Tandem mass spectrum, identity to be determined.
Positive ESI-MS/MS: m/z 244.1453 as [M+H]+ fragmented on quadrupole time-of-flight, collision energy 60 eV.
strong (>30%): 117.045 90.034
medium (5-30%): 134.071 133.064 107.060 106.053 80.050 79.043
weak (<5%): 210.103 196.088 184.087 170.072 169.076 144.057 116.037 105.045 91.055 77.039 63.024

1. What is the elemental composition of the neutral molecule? C14H17N3O
2. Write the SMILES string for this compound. C=C(C)CC(C)C(=O)Nc1cc2cc[nH]c2cn1
